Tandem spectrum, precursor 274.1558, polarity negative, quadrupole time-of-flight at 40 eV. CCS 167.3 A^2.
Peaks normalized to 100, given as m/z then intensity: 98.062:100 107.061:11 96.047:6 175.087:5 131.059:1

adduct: [M-H]-
neutral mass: 275.1634
precursor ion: C15H20N3O2-
formula: C15H21N3O2
name: N-(2-methylpyridin-3-yl)-3-(2-oxopiperidin-1-yl)butanamide
smiles: Cc1ncccc1NC(=O)CC(C)N1CCCCC1=O
